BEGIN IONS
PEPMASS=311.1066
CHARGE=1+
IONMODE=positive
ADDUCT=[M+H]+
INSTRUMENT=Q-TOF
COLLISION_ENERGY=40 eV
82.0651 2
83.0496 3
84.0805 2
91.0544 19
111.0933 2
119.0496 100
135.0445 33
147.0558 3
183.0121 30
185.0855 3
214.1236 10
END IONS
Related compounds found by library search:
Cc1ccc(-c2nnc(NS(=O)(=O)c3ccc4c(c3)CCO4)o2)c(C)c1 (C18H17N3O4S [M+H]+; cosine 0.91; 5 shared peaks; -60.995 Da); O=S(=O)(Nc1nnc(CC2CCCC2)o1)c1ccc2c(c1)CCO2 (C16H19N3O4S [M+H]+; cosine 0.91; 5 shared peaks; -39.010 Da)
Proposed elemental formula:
C14H18N2O4S
Determine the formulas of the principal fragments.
183.0121 C8H7O3S+; 119.0496 C8H7O+; 91.0544 C7H7+
Do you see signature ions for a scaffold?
91.0544 = benzyl/tropylium
Write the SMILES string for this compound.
C1C(C(N)=O)C(C)CN1S(=O)(=O)c1ccc2c(c1)CCO2
